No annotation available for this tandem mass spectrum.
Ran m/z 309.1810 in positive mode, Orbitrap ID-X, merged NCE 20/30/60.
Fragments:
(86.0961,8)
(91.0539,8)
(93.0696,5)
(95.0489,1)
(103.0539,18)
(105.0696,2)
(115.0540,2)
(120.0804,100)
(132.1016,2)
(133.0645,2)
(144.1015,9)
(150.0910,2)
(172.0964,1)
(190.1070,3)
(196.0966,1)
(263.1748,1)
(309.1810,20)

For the [M+H]+ case the neutral comes to 309.1810 - 1.0073 = 308.1737 Da.
Mass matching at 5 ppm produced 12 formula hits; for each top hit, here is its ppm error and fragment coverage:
C16H24N2O4 +0.4 ppm, 100%
C17H20N6 -4.0 ppm, 86%
C17H25FN2S +4.8 ppm, 86%
C17H20N6 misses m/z 144.1015; C16H24N2O4 gets it as C7H14NO2+.
Of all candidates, C16H24N2O4 explains the product ions best (+0.4 ppm, RDBE 6).
Taking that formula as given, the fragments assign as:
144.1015 C7H14NO2+, loss of C9H11NO2
120.0804 C8H10N+, loss of C8H15NO4
103.0539 C8H7+, loss of C8H18N2O4
93.0696 C7H9+, loss of C9H16N2O4
91.0539 C7H7+, loss of C9H18N2O4; benzyl/tropylium
86.0961 C5H12N+, loss of C11H13NO4; leucine/isoleucine immonium
Output: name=Bestatin; formula=C16H24N2O4; smiles=CC(C)CC(NC(=O)C(O)C(N)Cc1ccccc1)C(=O)O
Which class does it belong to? Peptidomimetics / Hybrid peptides
